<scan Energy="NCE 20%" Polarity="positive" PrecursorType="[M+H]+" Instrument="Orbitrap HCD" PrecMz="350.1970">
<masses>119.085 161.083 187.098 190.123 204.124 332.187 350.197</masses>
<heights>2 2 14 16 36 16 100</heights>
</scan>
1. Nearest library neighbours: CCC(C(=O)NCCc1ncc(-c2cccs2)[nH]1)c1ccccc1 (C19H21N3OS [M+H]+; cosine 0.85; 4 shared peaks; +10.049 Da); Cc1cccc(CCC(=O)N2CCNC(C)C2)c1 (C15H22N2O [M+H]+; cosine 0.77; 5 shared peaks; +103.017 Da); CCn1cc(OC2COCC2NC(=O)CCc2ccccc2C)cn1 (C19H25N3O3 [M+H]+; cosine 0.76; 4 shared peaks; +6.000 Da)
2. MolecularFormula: C20H23N5O
3. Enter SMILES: CCC(C(=O)NCCNc1ccc(-n2cccc2)nn1)c1ccccc1
